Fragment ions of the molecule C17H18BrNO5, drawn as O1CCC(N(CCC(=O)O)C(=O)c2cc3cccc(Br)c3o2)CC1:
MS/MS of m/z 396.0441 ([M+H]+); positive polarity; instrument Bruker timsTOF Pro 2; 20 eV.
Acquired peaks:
m/e;int;label
85.0652;10.4;C5H9O+
222.9390;7.2;C9H4BrO2+
251.9659;25.8;C10H7BrNO2+
293.9764;100.0;C12H9BrNO3+
311.9869;60.2;C12H11BrNO4+
378.0338;11.9;C17H17BrNO4+
396.0454;6.4;C17H19BrNO5+
Ion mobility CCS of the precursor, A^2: 178.7
